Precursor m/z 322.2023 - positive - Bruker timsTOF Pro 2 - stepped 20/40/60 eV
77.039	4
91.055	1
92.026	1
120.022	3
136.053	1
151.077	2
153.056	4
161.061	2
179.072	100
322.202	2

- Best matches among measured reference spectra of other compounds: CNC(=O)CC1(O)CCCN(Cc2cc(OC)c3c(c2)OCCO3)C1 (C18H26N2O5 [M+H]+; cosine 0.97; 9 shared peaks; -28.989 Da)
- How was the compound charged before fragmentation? [M+H]+
- Determine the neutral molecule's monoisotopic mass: 321.1940
- Which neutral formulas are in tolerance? C15H28FNO5 (-0.4 ppm), C11H24F5N5 (-0.5 ppm), C16H32FNS2 (-3.1 ppm), C18H27NO4 (+3.2 ppm), C15H31NO4S (-7.3 ppm); 16 CHNOPSFCl formulas within 10 ppm
- What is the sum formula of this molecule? C18H27NO4
- Calculate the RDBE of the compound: 6
- SMILES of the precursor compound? COc1cc(CN(CCO)C2CCCCC2)cc2c1OCCO2
